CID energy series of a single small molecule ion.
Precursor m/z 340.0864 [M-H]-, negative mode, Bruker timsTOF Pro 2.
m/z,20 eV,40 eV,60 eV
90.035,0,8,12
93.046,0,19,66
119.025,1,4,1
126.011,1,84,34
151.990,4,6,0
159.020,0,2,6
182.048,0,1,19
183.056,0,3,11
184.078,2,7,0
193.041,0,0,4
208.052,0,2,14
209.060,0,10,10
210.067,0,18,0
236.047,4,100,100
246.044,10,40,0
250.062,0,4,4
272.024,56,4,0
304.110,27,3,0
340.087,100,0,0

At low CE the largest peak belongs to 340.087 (C18H15ClN3O2-); by high CE, 236.047 (C13H6N3O2-) is largest.
formula	C18H16ClN3O2
smiles	C#CCCCC(=O)Nc1ccc(C(=O)Nc2cccnc2)c(Cl)c1
